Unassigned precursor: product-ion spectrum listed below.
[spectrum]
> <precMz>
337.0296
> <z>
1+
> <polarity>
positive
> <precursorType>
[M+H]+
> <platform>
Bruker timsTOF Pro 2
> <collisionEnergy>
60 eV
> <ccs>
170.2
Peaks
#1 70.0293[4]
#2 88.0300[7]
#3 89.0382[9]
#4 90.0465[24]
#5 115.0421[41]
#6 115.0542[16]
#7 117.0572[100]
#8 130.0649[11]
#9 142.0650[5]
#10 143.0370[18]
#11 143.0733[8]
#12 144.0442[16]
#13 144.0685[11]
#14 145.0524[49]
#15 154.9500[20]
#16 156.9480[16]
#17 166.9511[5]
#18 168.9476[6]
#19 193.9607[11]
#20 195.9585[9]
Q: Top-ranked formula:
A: C13H13BrN4O2
Q: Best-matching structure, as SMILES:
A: C(=O)(c1cn(-c2cccc(Br)c2)nn1)N1CCOCC1
